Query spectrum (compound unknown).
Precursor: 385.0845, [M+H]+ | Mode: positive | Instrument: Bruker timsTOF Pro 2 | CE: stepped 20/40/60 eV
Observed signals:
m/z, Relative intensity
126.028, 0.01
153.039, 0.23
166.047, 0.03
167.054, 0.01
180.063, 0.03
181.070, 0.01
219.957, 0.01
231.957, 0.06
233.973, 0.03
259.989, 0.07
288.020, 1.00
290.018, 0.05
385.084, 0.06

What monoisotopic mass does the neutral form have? 384.0761. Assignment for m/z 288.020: C12H13BrF2N+. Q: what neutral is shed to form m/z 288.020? C4H7N3. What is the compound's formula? C16H19BrF2N4. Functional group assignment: secondary amine; aniline nitrogen; benzene ring; piperidine; pyrazole; aryl fluoride; aryl bromide. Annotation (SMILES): Fc1cc(Br)c(CNCc2cc[nH]n2)c(N2CCCCC2)c1F. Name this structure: {[6-bromo-3,4-difluoro-2-(piperidin-1-yl)phenyl]methyl}[(1H-pyrazol-3-yl)methyl]amine.
